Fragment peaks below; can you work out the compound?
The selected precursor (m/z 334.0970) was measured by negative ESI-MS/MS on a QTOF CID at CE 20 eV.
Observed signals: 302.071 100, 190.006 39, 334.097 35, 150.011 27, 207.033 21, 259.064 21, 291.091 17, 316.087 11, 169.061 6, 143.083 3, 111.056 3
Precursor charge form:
[M-H]-
Monoisotopic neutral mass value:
335.1037
The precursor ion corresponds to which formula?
C16H17ClN3O3-
What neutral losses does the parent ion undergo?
CH4O (methanol) to 302.071
Deduce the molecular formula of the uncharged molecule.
C16H18ClN3O3
Which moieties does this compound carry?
amide, methoxy, benzene ring, indole, pyrrolidine, aryl chloride
Write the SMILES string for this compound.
COC1CC(C(N)=O)N(C(=O)Cn2ccc3ccc(Cl)cc32)C1
